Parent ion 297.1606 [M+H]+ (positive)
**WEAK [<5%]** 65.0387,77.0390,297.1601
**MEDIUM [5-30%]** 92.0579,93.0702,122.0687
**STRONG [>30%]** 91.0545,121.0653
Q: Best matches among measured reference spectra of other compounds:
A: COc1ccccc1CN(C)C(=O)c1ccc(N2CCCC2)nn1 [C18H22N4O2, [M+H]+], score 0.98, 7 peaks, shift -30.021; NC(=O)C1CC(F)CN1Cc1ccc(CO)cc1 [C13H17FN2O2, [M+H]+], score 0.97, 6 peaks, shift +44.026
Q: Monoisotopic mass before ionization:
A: 296.1525
Q: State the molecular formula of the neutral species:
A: C18H20N2O2
Q: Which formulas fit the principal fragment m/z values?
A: 121.0653 C8H9O+; 93.0702 C7H9+; 91.0545 C7H7+; 65.0387 C5H5+
Q: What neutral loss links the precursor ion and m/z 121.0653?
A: C10H12N2O
Q: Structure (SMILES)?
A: COc1ccccc1CN(CCO)Cc1ccc(C#N)cc1
Q: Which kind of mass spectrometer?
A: Bruker timsTOF Pro 2
Q: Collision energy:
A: stepped 20/40/60 eV
Q: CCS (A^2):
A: 171.3
